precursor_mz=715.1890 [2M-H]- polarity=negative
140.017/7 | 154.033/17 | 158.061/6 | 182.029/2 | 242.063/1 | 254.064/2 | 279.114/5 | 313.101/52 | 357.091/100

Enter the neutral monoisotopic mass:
358.0987
Suggest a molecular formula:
C18H18N2O4S
2D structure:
c12ccccc1CN(C(=O)c1ccc(CNC(C)=O)s1)C(C(=O)O)C2
Chemical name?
2-[5-(acetamidomethyl)thiophene-2-carbonyl]-1,2,3,4-tetrahydroisoquinoline-3-carboxylic acid
Instrument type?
Bruker timsTOF Pro 2
Which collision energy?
20/40/60 eV combined
CCS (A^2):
265.4
